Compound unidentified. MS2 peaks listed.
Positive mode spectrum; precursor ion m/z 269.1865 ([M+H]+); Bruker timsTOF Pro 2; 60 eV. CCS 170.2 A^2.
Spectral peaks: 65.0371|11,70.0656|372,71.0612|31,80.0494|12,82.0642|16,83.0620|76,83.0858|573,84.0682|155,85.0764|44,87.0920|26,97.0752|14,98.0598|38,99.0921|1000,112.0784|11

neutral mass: 268.1787
precursor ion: C14H25N2O3+
fragments: 99.0921 C5H11N2+, 84.0682 C4H8N2+, 83.0858 C6H11+, 83.0620 C4H7N2+, 70.0656 C4H8N+
formula: C14H24N2O3
rdbe: 4
groups: carboxylic acid; amide; tertiary amine; piperazine
smiles: O=C(O)CCN1CCN(C(=O)C2CCCCC2)CC1
name: 3-(4-cyclohexanecarbonylpiperazin-1-yl)propanoic acid
